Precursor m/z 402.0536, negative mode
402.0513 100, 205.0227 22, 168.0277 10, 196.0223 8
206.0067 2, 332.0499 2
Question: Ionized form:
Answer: [M-H]-
Question: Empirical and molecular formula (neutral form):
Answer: C13H11F6N3O5
Question: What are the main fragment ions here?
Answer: 205.0227 C7H4F3N2O2-; 196.0223 C6H5F3NO3-; 168.0277 C5H5F3NO2-
Question: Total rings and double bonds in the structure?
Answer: 7
Question: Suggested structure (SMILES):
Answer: CC(O)(CNC(=O)C(F)(F)F)C(=O)Nc1ccc([N+](=O)[O-])c(C(F)(F)F)c1
Question: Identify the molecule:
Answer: Topilutamide
Question: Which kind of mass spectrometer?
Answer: Orbitrap ID-X
Question: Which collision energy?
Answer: NCE 20
